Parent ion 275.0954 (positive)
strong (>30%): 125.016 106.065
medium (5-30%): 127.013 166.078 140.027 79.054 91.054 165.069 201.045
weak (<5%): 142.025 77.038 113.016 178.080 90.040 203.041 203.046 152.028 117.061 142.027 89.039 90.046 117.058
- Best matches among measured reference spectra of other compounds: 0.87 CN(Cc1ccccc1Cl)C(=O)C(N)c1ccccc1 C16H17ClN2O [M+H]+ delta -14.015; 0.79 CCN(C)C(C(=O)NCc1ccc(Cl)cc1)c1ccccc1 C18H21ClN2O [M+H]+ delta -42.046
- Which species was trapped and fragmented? [M+H]+
- Possible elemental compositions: C12H16ClFN2O2 (-1.1 ppm), C15H15ClN2O (+3.0 ppm), C11H21Cl2FO2 (-7.8 ppm), C12H19ClN2OS (-9.3 ppm); 32 CHNOPSFCl formulas within 10 ppm
- Neutral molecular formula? C15H15ClN2O
- Can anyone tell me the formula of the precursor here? C15H16ClN2O+
- Identify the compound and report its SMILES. NC(C(=O)NCc1ccc(Cl)cc1)c1ccccc1
- Instrument: Bruker timsTOF Pro 2
- CE: 40 eV
- CCS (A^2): 169.4
